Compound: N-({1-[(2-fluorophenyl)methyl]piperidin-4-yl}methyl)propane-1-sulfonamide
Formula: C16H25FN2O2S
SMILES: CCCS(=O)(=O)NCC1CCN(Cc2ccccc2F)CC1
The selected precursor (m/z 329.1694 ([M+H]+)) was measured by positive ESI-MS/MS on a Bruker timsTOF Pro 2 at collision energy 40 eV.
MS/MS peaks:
109.046 (100), 206.135 (6), 96.082 (6), 83.031 (4), 329.170 (4)
